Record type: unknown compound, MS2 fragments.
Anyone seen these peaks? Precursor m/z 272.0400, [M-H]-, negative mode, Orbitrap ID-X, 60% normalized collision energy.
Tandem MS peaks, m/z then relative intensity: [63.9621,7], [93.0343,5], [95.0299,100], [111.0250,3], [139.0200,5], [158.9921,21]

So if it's [M-H]-, the molecule itself is 272.0400 + 1.0073 = 273.0473 Da.
Entry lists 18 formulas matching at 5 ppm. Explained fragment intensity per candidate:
C9H6F3N5O2 -0.3 ppm, 80%
C11H12FNO4S +0.6 ppm, 100%
C8H13F2NO5S -3.6 ppm, 97%
C6H13ClFN5O2S +3.8 ppm, 100%
Candidate C11H12FNO4S preferred (+0.6 ppm, RDBE 6); candidates such as C6H13ClFN5O2S achieve the same coverage only with more heteroatom kinds.
Major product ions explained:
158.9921 C6H4FO2S-, loss of C5H7NO2
95.0299 C6H4F-, loss of C5H7NO4S
63.9621 O2S-, loss of C11H11FNO2
Fragment-to-structure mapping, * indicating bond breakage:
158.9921 *S(=O)(=O)c1ccc(F)cc1
95.0299 *c1ccc(F)cc1
Candidate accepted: O=C(O)C1CCCN1S(=O)(=O)c1ccc(F)cc1, C11H12FNO4S.
